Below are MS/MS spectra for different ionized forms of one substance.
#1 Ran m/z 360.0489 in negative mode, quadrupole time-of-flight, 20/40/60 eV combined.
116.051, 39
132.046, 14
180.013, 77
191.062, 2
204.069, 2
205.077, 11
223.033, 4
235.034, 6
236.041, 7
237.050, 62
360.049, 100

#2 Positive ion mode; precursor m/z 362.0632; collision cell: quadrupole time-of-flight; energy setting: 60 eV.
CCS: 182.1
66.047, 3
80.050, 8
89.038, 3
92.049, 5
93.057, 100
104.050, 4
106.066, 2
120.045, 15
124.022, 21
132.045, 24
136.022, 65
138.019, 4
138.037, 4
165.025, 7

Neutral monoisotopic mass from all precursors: 361.0562 from 360.0489 as [M-H]-, 361.0559 from 362.0632 as [M+H]+.
{"formula": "C16H15N3O3S2", "fragments": "from the [M-H]- precursor, 223.033 C13H7N2S-; 180.013 C8H6NO2S-; 116.051 C8H6N-", "smiles": "Cc1cc(C#N)ccc1S(=O)(=O)Nc1ccccc1SCC(N)=O"}
